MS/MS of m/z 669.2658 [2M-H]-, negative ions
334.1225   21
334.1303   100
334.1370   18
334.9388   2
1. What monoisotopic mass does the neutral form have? 335.1369
2. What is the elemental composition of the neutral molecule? C17H21NO6
3. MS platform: Bruker timsTOF Pro 2
4. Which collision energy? 40 eV
5. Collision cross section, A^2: 249.1
